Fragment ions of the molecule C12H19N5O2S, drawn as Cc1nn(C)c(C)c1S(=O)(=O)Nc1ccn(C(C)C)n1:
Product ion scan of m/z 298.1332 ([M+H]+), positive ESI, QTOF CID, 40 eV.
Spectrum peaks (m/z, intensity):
MZ | 82.040 | 96.056 | 97.076 | 109.077 | 111.092 | 124.087 | 125.072 | 125.095 | 146.003 | 157.044 | 159.068 | 173.038 | 175.034 | 190.109 | 232.155
relative abundance | 100 | 7 | 3 | 50 | 92 | 14 | 9 | 10 | 20 | 4 | 3 | 63 | 3 | 28 | 6
